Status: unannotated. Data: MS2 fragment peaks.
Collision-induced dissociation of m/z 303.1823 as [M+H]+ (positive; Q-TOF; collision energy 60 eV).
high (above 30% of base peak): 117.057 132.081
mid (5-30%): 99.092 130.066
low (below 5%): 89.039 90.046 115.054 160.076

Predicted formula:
C16H22N4O2
Putative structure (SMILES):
NC(=O)CN1CCN(C(=O)C2CCCc3cccnc32)CC1
